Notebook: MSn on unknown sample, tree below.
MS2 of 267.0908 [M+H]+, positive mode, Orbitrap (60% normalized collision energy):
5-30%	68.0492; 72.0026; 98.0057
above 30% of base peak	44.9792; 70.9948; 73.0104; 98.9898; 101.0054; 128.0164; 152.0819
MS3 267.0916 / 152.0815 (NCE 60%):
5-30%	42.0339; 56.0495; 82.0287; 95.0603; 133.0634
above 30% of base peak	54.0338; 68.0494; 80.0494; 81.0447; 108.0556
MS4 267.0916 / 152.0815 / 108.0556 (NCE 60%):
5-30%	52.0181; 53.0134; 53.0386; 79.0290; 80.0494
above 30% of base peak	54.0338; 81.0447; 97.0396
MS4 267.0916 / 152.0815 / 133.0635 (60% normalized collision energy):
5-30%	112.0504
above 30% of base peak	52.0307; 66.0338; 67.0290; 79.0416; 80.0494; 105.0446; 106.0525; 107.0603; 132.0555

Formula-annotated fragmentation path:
C11H15N4O2S+, minus C4H5NOS gives C7H10N3O+, minus C2H4O gives C5H6N3+
C11H15N4O2S+, minus C4H5NOS gives C7H10N3O+, minus H3O gives C7H7N3+
Formula: C11H14N4O2S
Smiles: c1(N(C)Cc2csnc2OC)nccc(CO)n1
Name: (2-{[(3-methoxy-1,2-thiazol-4-yl)methyl](methyl)amino}pyrimidin-4-yl)methanol
